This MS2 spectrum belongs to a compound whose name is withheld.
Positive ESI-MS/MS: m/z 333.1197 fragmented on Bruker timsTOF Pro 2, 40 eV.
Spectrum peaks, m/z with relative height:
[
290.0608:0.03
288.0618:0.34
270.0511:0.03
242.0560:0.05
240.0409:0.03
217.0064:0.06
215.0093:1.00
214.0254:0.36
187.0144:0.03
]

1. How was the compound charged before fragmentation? [M+H]+
2. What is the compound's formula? C13H18F2N4O2S
3. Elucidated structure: CN(C)CC(CO)NC(=O)c1cc2c(C(F)F)nn(C)c2s1
